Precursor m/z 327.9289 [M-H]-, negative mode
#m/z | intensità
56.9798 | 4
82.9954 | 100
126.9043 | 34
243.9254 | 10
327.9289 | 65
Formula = C11H8INOS
Fragments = 243.9254 C7H3INO-, 126.9043 I-, 82.9954 C4H3S-
Diagnostic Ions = 126.9043 = iodide
Smiles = O=C(Nc1ccc(I)cc1)c1cccs1
Instrument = Orbitrap ID-X
Collision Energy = merged NCE 20/30/45/60
